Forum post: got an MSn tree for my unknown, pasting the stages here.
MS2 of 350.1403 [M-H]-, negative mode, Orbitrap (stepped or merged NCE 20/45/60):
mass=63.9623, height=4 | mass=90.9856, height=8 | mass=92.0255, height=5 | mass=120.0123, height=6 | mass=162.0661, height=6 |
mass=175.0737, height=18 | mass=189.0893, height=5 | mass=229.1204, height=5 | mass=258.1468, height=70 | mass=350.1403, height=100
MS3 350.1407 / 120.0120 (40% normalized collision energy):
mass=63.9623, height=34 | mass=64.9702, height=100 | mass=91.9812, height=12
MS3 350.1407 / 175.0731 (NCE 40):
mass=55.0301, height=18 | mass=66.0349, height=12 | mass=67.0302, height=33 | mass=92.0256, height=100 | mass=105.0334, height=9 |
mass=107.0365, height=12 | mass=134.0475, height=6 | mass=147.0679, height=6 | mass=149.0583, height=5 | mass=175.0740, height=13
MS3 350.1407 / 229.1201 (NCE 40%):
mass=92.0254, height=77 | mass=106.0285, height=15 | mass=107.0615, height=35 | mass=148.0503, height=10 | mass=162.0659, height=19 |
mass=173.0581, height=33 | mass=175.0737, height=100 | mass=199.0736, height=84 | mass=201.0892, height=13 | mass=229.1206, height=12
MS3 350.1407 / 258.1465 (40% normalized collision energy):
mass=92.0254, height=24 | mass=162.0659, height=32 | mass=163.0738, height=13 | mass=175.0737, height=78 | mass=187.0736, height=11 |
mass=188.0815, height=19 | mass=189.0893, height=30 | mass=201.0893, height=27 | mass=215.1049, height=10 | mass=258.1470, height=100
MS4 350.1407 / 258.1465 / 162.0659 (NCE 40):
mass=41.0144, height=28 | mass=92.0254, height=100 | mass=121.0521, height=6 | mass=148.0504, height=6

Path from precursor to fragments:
C14H20N7O2S-, minus C11H14N6 gives C3H6NO2S-
C14H20N7O2S-, minus C7H13NO2S gives C7H7N6-
C14H20N7O2S-, minus C3H7NO2S gives C11H13N6-
C14H20N7O2S-, minus C2H4O2S gives C12H16N7-, minus C6H10N gives C6H6N6-
Formula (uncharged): C14H21N7O2S. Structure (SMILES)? Cn1c(-c2ccn[nH]2)nnc1N1CCC(N2CCCS2(=O)=O)CC1.
